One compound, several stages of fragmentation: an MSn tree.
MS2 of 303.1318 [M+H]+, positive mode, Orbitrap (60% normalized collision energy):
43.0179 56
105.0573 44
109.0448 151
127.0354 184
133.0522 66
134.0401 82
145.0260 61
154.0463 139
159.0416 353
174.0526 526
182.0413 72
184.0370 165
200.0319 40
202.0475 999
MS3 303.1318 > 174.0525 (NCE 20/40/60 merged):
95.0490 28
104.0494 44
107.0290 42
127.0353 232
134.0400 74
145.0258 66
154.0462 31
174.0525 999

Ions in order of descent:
C14H18F3N2O2+ -(C6H11NO2)-> C8H7F3N+
Molecular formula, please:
C14H17F3N2O2
Which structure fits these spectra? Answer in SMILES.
c1(NC)ccc(C(F)(F)F)cc1C(=O)NC1(C)CCOC1
